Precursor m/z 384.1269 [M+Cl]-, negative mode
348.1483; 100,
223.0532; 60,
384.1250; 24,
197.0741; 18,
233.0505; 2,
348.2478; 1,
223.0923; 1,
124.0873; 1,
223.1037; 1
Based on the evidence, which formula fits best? C16H23N5O2S
Major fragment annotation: 348.1483 C16H22N5O2S-
Proposed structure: N(C(=O)NC(CC)C(=O)NCc1cccs1)c1ccnn1CCC
Instrument: Orbitrap ID-X
CE: NCE 15
